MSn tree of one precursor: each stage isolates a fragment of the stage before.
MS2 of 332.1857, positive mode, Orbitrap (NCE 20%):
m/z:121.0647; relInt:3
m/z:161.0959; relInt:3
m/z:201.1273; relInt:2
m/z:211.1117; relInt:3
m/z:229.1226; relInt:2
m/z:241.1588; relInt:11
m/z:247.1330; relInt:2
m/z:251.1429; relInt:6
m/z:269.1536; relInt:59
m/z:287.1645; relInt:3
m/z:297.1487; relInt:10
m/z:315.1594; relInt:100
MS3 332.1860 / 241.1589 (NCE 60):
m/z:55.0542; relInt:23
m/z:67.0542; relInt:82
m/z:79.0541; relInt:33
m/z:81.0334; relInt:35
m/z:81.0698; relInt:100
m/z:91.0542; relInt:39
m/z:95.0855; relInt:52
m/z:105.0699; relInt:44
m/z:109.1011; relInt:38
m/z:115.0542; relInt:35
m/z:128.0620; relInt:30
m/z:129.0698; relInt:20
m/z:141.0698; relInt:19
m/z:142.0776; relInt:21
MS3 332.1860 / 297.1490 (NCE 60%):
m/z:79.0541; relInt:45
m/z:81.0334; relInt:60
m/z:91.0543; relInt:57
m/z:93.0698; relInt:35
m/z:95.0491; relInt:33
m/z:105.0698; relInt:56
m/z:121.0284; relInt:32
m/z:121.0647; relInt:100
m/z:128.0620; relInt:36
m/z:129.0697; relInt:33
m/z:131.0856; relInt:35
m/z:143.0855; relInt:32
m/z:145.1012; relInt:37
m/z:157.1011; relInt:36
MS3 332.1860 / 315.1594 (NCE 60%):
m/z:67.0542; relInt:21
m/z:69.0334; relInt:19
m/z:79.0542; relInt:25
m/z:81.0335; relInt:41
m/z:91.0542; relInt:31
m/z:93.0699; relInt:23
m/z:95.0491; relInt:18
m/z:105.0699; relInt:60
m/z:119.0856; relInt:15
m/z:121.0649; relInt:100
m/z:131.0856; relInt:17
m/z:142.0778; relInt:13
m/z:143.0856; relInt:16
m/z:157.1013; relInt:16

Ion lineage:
C19H26NO4+, minus C2H5NO3 gives C17H21O+
C19H26NO4+, minus H5NO gives C19H21O3+
C19H26NO4+, minus H3N gives C19H23O4+
Question: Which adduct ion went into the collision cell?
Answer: [M+NH4]+
Question: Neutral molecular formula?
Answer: C19H22O4
Question: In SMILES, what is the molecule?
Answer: CC1=CC(=O)CC2C1CCC(C)C21COC(c2ccoc2)C1=O
Question: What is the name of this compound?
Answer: cis-Dehydrocrotonin
